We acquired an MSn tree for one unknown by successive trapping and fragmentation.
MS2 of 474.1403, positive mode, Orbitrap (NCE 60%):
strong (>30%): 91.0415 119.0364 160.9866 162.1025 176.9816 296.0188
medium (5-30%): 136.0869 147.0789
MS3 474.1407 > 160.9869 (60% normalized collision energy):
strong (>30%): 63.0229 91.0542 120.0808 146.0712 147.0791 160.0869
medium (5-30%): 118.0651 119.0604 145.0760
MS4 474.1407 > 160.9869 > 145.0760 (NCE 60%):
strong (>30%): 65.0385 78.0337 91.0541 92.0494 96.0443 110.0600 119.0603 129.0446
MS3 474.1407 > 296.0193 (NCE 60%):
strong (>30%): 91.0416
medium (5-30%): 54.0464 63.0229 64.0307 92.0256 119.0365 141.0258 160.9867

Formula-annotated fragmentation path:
C22H22F2N5O3S+ -(C16H19N5O2)-> C6H3F2OS+
C22H22F2N5O3S+ -(C9H14N4)-> C13H8F2NO3S+
adduct: [M+H]+
formula: C22H21F2N5O3S
smiles: Nc1nccc(C2CCCN(C(=O)c3cccc(NS(=O)(=O)c4ccc(F)c(F)c4)c3)C2)n1
